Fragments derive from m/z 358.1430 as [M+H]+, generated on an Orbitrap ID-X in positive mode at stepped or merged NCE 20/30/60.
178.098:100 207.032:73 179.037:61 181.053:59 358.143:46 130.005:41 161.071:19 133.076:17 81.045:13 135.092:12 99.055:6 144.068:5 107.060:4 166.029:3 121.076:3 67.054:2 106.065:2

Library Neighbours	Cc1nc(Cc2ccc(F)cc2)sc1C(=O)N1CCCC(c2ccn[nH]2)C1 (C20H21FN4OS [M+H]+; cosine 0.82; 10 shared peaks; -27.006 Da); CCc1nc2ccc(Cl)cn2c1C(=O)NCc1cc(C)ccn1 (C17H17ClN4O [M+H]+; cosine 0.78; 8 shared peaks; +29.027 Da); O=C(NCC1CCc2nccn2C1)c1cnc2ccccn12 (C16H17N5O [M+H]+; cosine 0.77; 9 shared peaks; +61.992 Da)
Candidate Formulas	C18H20ClN5O (+0.2 ppm), C17H20N5O2P (+0.7 ppm), C12H21F2N3O7 (+2.7 ppm), C15H26ClF2NO2S (+4.6 ppm); 38 CHNOPSFCl formulas within 5 ppm
Formula	C18H20ClN5O
Groups	amide; pyridine; piperidine; imidazole; pyrazole; aryl chloride
Smiles	CCc1nc2ccc(Cl)cn2c1C(=O)N1CCCC(c2ccn[nH]2)C1
